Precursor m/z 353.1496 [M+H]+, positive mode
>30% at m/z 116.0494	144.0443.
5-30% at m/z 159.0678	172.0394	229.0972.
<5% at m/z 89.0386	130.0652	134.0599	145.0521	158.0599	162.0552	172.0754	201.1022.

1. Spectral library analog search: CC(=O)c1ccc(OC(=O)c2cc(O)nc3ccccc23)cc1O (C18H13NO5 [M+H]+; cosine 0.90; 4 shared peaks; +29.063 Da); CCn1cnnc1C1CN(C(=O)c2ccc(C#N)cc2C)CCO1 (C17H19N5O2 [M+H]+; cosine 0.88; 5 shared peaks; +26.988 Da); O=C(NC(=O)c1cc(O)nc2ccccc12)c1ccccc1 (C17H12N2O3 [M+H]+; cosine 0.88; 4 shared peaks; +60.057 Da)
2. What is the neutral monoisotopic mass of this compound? 352.1423
3. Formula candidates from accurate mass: C20H20N2O4 (0.0 ppm), C18H22F2N2OS (+0.7 ppm), C13H25F4O4P (-1.0 ppm), C17H21FN2O5 (-3.2 ppm); 38 CHNOPSFCl formulas within 5 ppm
4. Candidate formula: C20H20N2O4
5. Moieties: amide, methoxy, benzene ring, pyridine
6. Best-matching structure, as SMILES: c1ccc(OC)c(OCCN(C)C(=O)c2cc(=O)[nH]c3ccccc23)c1
7. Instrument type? Orbitrap ID-X
8. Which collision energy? NCE 60%
